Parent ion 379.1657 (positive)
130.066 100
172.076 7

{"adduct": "[M+H]+", "formula": "C22H22N2O4", "fragments": "172.076 C11H10NO+; 130.066 C9H8N+", "groups": "carboxylic acid, amide, benzene ring", "smiles": "CC(=O)N1C=Cc2ccccc2C1CC(=O)NC(Cc1ccccc1)C(=O)O", "instrument": "Bruker timsTOF Pro 2", "collision_energy": "40 eV", "ccs": "188.2"}
